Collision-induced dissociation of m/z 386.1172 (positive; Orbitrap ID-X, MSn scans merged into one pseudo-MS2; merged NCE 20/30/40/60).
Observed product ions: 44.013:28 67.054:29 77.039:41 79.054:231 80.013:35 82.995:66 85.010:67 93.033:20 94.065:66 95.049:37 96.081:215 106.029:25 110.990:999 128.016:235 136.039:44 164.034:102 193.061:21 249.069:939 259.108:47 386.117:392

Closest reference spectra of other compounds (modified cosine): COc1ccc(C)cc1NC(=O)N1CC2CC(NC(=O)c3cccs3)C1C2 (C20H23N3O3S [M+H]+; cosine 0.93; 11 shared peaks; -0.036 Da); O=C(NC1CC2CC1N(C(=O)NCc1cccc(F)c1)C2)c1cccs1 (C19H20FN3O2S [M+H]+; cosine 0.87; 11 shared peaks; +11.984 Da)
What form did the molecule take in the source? [M+H]+
Which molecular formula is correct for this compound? C19H19N3O4S
Deduce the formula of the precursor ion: C19H20N3O4S+
Which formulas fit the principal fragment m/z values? 249.069 C12H13N2O2S+; 128.016 C5H6NOS+; 110.990 C5H3OS+
Can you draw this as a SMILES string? O=C(NC1CC2CC1N(C(=O)Nc1ccc3c(c1)OCO3)C2)c1cccs1
